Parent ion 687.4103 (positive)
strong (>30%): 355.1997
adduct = [2M+Na]+
formula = C19H28N2O3
precursor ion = C38H56N4NaO6+
fragments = 355.1997 C19H28N2NaO3+
rdbe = 7
instrument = Bruker timsTOF Pro 2
collision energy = 20/40/60 eV combined
ccs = 264.8
